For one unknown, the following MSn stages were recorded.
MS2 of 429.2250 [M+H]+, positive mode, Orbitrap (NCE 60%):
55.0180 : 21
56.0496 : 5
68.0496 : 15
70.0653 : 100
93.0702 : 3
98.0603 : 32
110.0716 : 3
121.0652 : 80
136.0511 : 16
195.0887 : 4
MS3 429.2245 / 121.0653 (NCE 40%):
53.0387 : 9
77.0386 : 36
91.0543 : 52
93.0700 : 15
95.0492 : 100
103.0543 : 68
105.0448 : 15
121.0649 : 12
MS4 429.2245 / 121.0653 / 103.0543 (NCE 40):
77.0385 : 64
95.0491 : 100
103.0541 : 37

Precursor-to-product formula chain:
C21H29N6O4+, minus C13H20N6O3 gives C8H9O+, minus H2O gives C8H7+
FORMULA: C21H28N6O4
SMILES: CNC(=O)Cn1nc(NC(=O)NC(C)c2ccc(OCC(=O)NC3CC3)cc2)cc1C
